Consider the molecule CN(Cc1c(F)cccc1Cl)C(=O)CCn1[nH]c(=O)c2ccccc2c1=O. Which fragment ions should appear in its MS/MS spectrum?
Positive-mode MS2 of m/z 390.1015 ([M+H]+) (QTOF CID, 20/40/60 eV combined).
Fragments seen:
30-100%	163.051 [C8H7N2O2+]	175.051	217.062 [C11H9N2O3+]
5-30%	130.029	143.006 [C7H5ClF+]	148.040	228.059 [C11H12ClFNO+]	390.102 [C19H18ClFN3O3+]
0-5%	174.048 [C8H10ClFN+]
Collision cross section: 185.3
